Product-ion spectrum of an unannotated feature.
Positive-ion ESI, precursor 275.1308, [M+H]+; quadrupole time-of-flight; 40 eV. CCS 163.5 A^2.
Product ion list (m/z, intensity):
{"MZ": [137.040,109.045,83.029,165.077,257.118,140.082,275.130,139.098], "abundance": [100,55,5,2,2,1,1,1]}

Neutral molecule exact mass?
274.1230
Which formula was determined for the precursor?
C14H16FN4O+
Annotate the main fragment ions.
137.040 C8H6FO+; 109.045 C7H6F+
Formula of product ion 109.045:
C7H6F+
Mass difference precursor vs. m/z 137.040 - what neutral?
C6H10N4
Motif-indicating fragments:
109.045 = fluorobenzyl
Q: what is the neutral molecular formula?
C14H15FN4O
RDB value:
9
Which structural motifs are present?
amide, benzene ring, aryl fluoride
Inferred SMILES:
n1nc(NC(=O)c2ccc(C)c(F)c2)n2c1CCCC2
Assigned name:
3-fluoro-4-methyl-N-{5H,6H,7H,8H-[1,2,4]triazolo[4,3-a]pyridin-3-yl}benzamide
